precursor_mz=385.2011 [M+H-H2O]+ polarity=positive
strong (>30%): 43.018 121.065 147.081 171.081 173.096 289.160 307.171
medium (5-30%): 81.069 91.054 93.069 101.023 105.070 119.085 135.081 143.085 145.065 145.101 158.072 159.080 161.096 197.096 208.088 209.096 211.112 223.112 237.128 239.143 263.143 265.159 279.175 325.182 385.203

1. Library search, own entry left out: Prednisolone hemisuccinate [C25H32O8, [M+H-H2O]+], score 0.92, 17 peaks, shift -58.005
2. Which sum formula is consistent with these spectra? C23H30O6
3. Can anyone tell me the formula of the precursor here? C23H29O5+
4. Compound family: Lipids and lipid-like molecules > Steroids and steroid derivatives > Pregnane steroids
5. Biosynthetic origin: Terpenoids > Steroids > Pregnane steroids
6. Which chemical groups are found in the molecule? ester, ketone, alcohol, steroid-type tetracycle
7. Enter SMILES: CC(=O)OCC(=O)C1(O)CCC2C3CCC4=CC(=O)C=CC4(C)C3C(O)CC21C
8. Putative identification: prednisolone acetate
9. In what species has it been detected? Rehmannia glutinosa
10. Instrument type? Orbitrap ID-X
11. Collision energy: NCE 20/30/60 merged
